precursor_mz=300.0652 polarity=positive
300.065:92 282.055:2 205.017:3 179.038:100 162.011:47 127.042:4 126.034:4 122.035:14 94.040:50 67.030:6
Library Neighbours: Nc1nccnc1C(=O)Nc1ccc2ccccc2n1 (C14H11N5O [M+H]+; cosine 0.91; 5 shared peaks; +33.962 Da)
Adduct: [M+H]+
Candidate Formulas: C14H10ClN5O (+1.8 ppm), C10H18ClNO5S (-5.0 ppm), C11H10FN3O6 (+8.6 ppm); 55 CHNOPSFCl formulas within 10 ppm
Formula: C14H10ClN5O
Fragments: 179.038 C9H8ClN2+; 162.011 C9H5ClN+; 94.040 C4H4N3+
Smiles: Nc1nccnc1C(=O)Nc1ccc2c(Cl)cccc2n1
Name: 3-amino-N-(5-chloroquinolin-2-yl)pyrazine-2-carboxamide
Instrument: Bruker timsTOF Pro 2
Collision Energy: stepped 20/40/60 eV
Ccs: 163.9
